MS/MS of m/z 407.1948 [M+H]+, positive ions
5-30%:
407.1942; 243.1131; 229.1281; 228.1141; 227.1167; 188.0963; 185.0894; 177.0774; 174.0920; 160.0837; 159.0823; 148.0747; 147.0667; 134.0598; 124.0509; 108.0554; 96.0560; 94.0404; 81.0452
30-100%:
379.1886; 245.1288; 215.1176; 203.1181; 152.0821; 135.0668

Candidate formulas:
C20H22N8O2 (+2.3 ppm), C24H26N2O4 (-4.3 ppm), C15H33Cl2FN4O3 (-9.5 ppm); 118 CHNOPSFCl formulas within 10 ppm
Identify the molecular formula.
C20H22N8O2
Exercise: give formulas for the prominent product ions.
245.1288 C14H17N2O2+, 228.1141 C13H14N3O+, 215.1176 C13H15N2O+, 203.1181 C12H15N2O+, 148.0747 C9H10NO+
Which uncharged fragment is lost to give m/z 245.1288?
C6H6N6
Functional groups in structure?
methoxy; benzene ring; morpholine; pyrazole
Connectivity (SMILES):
COc1cccc(-n2nc(C)c(C3COCCN3c3nccn4nnnc34)c2C)c1
MS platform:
Bruker timsTOF Pro 2
Which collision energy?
20/40/60 eV combined
CCS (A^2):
198.4
